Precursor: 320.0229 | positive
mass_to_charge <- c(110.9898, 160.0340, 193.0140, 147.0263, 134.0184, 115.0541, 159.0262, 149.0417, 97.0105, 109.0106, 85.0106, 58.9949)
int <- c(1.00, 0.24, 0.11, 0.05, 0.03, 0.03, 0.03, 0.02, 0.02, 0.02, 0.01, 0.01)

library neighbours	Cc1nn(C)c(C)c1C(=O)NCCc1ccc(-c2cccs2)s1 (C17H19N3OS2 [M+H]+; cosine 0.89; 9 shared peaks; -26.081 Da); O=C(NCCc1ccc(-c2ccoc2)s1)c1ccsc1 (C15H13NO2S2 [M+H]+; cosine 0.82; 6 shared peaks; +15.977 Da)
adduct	[M+H]+
formula	C15H13NOS3
fragments	193.0140 C10H9S2+; 110.9898 C5H3OS+
rdbe	10
smiles	O=C(NCCc1ccc(-c2cccs2)s1)c1cccs1
instrument	Orbitrap ID-X
collision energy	NCE 60
